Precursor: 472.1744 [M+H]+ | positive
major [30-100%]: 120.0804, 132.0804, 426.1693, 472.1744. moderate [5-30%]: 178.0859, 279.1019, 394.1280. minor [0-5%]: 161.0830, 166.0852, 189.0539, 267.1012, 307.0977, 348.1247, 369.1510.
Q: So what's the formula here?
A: C28H25NO6
Q: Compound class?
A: Organic acids and derivatives > Carboxylic acids and derivatives > Amino acids, peptides, and analogues
Q: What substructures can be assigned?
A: carboxylic acid, amide, benzene ring
Q: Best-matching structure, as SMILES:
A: Cc1c(Cc2ccccc2)c(=O)oc2cc(OCC(=O)NC(Cc3ccccc3)C(=O)O)ccc12
Q: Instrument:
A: Orbitrap ID-X
Q: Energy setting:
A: 20% (normalized)
